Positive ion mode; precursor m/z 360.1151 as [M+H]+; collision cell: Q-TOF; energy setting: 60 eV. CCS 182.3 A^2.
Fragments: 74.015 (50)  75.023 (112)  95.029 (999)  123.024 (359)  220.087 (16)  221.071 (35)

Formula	C21H14FN3O2
Smiles	O=C(Nc1ccccc1-c1nc2ccccc2[nH]c1=O)c1cccc(F)c1
